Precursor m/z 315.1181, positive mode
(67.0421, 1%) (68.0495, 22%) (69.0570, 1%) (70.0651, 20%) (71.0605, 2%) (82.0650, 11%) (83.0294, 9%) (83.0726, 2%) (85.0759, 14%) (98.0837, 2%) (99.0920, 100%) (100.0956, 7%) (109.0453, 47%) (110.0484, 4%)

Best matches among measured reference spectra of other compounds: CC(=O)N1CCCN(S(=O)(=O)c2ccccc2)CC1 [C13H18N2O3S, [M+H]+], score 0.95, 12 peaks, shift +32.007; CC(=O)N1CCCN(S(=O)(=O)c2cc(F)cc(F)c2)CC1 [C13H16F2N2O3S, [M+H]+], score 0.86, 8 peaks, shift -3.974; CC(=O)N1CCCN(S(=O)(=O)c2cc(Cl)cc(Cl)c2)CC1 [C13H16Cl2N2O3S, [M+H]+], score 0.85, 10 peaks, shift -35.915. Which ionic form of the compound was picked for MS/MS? [M+H]+. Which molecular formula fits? C14H19FN2O3S. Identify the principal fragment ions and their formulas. 109.0453 C7H6F+; 99.0920 C5H11N2+; 85.0759 C4H9N2+; 82.0650 C5H8N+; 70.0651 C4H8N+; 68.0495 C4H6N+. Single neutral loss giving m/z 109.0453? C7H14N2O3S. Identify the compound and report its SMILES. CC(=O)N1CCCN(S(=O)(=O)c2cc(F)ccc2C)CC1. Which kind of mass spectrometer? Bruker timsTOF Pro 2. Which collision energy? 60 eV. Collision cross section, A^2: 165.8.
